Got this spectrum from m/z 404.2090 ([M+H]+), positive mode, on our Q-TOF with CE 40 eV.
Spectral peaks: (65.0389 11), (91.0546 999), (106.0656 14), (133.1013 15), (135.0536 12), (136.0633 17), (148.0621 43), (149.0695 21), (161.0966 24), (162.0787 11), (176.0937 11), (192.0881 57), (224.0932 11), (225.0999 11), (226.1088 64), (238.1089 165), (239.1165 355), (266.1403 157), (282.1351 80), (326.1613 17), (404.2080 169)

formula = C23H25N5O2
smiles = Cc1ccc(C)c(OCC(O)Cn2cnc3c(NCc4ccccc4)ncnc32)c1
